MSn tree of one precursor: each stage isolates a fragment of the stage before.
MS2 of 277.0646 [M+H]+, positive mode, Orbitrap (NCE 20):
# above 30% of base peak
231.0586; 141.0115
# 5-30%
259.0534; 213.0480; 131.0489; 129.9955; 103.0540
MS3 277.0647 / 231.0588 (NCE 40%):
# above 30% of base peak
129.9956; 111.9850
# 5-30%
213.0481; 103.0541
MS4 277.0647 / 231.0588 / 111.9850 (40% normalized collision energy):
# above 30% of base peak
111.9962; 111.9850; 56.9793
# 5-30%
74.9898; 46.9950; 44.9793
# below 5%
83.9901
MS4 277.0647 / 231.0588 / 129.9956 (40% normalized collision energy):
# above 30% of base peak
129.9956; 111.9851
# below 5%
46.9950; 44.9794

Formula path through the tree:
C13H13N2O3S+, minus CH2O2 gives C12H11N2OS+, minus C8H9N gives C4H2NOS+
State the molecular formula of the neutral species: C13H12N2O3S
Canonical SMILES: O=C(NCC(C(=O)O)c1ccccc1)c1cscn1
